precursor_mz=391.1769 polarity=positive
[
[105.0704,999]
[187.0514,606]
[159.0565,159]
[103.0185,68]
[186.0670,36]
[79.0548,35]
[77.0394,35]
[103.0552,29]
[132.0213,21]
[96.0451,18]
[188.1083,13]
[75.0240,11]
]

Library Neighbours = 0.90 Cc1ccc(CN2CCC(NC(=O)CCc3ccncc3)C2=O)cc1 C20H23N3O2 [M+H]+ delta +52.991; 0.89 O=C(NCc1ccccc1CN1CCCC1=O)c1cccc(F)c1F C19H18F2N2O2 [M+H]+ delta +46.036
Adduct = [M+H]+
Formula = C22H22N4O3
Fragments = 187.0514 C10H7N2O2+, 186.0670 C10H8N3O+, 159.0565 C9H7N2O+, 105.0704 C8H9+, 103.0185 C7H3O+
Diagnostic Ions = 77.0394 = phenyl
Rdbe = 14
Smiles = Cc1ccc(CN2CCC(NC(=O)c3ccc(-c4nc(C)no4)cc3)C2=O)cc1
Instrument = Bruker timsTOF Pro 2
Collision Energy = 40 eV
Ccs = 205.7
